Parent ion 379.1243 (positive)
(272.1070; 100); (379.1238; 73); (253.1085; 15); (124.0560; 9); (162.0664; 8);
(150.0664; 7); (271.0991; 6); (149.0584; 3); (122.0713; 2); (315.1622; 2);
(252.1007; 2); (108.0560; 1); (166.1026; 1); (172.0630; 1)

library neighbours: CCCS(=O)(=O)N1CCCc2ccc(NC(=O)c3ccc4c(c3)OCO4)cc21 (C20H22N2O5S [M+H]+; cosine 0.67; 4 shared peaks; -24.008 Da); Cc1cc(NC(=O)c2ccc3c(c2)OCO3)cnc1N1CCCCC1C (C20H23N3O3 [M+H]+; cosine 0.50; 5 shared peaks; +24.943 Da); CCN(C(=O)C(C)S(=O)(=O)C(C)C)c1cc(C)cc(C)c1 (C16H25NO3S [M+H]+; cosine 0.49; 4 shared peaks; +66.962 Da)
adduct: [M+H]+
candidate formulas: C17H19FN4O3S (+2.2 ppm), C21H24Cl2O2 (+4.5 ppm), C20H24ClO3P (+4.9 ppm), C14H17F3N4O5 (+5.1 ppm), C14H23N2O8P (-5.8 ppm); 141 CHNOPSFCl formulas within 10 ppm
formula: C17H19FN4O3S
smiles: CC(C)S(=O)(=O)N(Cc1cc(-c2cnn(C)c2)no1)c1ccccc1F
instrument: Bruker timsTOF Pro 2
collision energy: 20 eV
ccs: 189.8
